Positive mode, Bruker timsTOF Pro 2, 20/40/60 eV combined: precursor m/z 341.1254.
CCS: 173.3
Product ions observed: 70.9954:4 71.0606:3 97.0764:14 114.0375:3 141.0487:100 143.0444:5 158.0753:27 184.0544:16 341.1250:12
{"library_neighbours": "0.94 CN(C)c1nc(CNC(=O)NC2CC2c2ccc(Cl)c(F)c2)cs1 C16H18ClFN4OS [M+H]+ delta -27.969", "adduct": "[M+H]+", "formula": "C15H18F2N4OS", "rdbe": "8", "smiles": "CN(C)c1nc(CNC(=O)NCCc2c(F)cccc2F)cs1", "name": "1-[2-(2,6-difluorophenyl)ethyl]-3-{[2-(dimethylamino)-1,3-thiazol-4-yl]methyl}urea"}
